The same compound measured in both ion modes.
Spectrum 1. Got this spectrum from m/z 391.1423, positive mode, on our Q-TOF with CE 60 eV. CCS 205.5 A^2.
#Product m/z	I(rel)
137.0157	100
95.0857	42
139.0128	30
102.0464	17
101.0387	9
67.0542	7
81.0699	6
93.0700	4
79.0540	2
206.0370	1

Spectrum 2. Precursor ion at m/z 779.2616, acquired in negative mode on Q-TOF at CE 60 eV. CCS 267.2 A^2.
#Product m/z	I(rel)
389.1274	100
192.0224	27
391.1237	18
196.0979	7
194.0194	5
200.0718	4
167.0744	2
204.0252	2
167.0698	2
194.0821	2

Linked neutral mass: 390.1350 from 391.1423 as [M+H]+, 390.1344 from 779.2616 as [2M-H]-
Formula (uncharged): C20H23ClN2O4. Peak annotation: from the [M+H]+ precursor, 95.0857 C7H11+, 93.0700 C7H9+, 81.0699 C6H9+, 67.0542 C5H7+. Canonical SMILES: Cc1nc(CNC(=O)CC2CCC(C(=O)O)CC2)oc1-c1ccc(Cl)cc1.
